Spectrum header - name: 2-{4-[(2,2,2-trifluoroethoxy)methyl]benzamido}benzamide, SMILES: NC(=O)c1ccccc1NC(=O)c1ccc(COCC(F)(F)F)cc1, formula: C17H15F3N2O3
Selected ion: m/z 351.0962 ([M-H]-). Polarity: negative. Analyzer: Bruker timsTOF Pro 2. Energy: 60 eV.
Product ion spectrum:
strong (>30%): 68.997 [CF3-] 234.081
medium (5-30%): 92.051 99.007 [C2H2F3O-] 102.036 117.046 [C7H5N2-] 143.025 [C8H3N2O-] 233.072 [C15H9N2O-]
weak (<5%): 207.069 [C14H9NO-] 232.063
CCS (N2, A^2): 183.1
